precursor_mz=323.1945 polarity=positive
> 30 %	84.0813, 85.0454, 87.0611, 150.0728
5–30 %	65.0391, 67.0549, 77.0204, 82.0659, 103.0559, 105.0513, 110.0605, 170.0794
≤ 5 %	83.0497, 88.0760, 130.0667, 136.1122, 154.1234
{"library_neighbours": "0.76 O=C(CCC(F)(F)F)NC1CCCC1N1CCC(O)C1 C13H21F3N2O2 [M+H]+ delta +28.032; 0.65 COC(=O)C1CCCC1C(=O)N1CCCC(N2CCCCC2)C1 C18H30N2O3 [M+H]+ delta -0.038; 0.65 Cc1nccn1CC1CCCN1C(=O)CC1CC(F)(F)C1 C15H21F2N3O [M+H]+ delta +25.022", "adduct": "[M+H]+", "formula": "C15H25F3N2O2", "fragments": "150.0728 C6H10F2NO+; 85.0454 C5H6F+; 84.0813 C5H10N+", "groups": "amide, alcohol, tertiary amine, pyrrolidine, trifluoromethyl", "smiles": "C(C(=O)NC1CCCC1N1CCC(O)C1)C(C)(C)C(F)(F)F", "instrument": "Bruker timsTOF Pro 2", "collision_energy": "60 eV", "ccs": "170.7"}
